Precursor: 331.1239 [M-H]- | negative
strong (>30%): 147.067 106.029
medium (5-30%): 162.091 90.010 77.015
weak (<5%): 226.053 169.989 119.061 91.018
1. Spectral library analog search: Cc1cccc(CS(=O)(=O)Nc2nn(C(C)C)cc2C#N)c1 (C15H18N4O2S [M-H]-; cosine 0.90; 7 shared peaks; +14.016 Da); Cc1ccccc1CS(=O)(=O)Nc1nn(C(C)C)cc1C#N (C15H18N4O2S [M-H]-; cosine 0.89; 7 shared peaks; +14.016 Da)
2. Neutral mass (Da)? 332.1307
3. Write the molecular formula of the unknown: C16H20N4O2S
4. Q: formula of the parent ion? C16H19N4O2S-
5. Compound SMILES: CC(C)(C)n1cc(C#N)c(NS(=O)(=O)Cc2cccc(C)c2)n1
6. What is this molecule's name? N-(1-tert-butyl-4-cyano-1H-pyrazol-3-yl)-1-(3-methylphenyl)methanesulfonamide
7. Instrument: Bruker timsTOF Pro 2
8. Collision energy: 40 eV
9. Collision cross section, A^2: 183.4
